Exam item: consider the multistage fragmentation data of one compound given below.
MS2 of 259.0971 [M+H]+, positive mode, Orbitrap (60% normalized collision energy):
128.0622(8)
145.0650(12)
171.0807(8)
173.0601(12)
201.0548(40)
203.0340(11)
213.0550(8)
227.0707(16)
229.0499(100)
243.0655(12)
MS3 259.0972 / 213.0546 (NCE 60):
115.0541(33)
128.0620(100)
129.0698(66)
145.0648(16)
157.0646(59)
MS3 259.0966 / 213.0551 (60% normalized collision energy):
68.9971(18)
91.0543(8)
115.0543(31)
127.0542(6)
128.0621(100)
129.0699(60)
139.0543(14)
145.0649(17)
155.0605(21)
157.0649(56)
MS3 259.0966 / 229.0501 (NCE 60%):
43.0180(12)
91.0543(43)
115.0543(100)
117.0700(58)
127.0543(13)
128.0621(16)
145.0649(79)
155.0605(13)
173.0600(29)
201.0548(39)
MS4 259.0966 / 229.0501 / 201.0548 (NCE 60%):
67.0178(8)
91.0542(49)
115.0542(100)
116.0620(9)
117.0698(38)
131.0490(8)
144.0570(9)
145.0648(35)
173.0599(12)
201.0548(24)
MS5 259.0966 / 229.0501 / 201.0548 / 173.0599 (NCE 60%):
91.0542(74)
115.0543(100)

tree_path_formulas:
C15H15O4+, minus C2H6O gives C13H9O3+
C15H15O4+, minus C2H6O gives C13H9O3+
C15H15O4+, minus C2H6 gives C13H9O4+, minus CO gives C12H9O3+, minus CO gives C11H9O2+
Formula: C15H14O4
Smiles: COc1c2c(cc3oc(=O)ccc13)OC(C)(C)C=C2
Name: Xanthoxyletin
